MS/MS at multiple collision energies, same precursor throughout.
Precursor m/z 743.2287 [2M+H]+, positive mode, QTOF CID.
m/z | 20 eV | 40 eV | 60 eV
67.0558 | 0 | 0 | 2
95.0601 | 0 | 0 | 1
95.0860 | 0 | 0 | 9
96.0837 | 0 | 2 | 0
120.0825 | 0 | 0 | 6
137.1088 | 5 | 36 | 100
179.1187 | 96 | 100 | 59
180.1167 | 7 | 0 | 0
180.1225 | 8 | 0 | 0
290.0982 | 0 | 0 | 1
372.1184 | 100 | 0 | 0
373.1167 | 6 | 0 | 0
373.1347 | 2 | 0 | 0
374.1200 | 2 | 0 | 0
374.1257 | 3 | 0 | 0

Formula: C16H19F2N3O3S
Name: 2,6-difluoro-N-[1-(5-methyl-1,2,4-oxadiazol-3-yl)cycloheptyl]benzene-1-sulfonamide
Smiles: c1(C)nc(C2(NS(=O)(=O)c3c(F)cccc3F)CCCCCC2)no1
